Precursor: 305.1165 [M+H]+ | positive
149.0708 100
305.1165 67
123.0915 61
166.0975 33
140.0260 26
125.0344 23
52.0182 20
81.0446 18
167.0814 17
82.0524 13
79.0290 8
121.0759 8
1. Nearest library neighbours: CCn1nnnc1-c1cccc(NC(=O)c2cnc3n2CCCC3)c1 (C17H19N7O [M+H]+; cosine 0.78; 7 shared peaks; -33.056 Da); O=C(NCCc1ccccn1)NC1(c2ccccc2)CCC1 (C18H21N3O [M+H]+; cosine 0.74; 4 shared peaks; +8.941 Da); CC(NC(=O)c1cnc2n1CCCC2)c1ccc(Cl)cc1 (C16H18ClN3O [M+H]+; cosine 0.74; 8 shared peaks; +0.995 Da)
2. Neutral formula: C15H17ClN4O
3. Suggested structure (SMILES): c1(Cl)ccc(C(C)NC(=O)c2cnc3n2CCCC3)nc1
4. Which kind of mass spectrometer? Orbitrap ID-X, MSn scans merged into one pseudo-MS2
5. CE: merged NCE 20/40/45/60
